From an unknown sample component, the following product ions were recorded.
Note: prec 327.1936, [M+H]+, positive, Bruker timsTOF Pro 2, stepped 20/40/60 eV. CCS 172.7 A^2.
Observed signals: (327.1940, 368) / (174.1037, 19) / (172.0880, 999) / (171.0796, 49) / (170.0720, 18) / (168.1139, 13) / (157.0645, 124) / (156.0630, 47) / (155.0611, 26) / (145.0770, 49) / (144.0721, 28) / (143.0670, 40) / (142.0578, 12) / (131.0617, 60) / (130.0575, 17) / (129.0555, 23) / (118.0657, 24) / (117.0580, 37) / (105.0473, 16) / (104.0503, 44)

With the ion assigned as [M+H]+, the free molecule has mass 327.1936 - 1.0073 = 326.1863.
Filtering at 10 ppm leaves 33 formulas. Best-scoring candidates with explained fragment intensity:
C17H22N6O +2.5 ppm, 91%
C9H26N8O3S +4.5 ppm, 79%
C21H26O3 -5.7 ppm, 73%
Unlike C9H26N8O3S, C17H22N6O can explain m/z 174.1037, namely as C10H12N3+.
Fragment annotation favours C17H22N6O, with a +2.5 ppm error and RDBE of 10.
Working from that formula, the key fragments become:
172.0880 C10H10N3+, loss of C7H13N3O
131.0617 C8H7N2+, loss of C9H16N4O
104.0503 C7H6N+, loss of C10H17N5O
Candidate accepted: CN1C(=O)NC2CN(Cc3cn(C)nc3-c3ccncc3)CCC21, C17H22N6O.
